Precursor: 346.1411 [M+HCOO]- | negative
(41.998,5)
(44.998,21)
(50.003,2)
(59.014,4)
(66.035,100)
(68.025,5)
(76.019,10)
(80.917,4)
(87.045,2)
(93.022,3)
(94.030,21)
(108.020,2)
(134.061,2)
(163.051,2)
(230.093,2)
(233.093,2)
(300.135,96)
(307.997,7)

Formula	C16H19N3O3
Diagnostic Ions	41.998 = cyanate
Smiles	O=C(NCCn1cccc1)c1ccc(OC2CCOC2)nc1
Instrument	Orbitrap ID-X, MSn scans merged into one pseudo-MS2
Collision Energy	stepped or merged NCE 15/20/40/60
